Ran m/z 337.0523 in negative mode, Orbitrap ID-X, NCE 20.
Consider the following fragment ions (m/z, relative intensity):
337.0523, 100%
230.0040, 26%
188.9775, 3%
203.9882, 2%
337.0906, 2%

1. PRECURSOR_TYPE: [M-H]-
2. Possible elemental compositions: C9H20FO8PS (-1.4 ppm), C14H15ClN4O2S (-2.5 ppm), C8H20Cl2N4O4S (+4.0 ppm); 59 CHNOPSFCl formulas within 5 ppm
3. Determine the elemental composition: C14H15ClN4O2S
4. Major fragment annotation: 230.0040 C9H9ClNO2S-, 188.9775 C7H6ClO2S-
5. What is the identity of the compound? 3-chloro-4-methyl-N-[1-(pyrazin-2-yl)azetidin-3-yl]benzene-1-sulfonamide
6. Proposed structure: Cc1ccc(S(=O)(=O)NC2CN(c3cnccn3)C2)cc1Cl
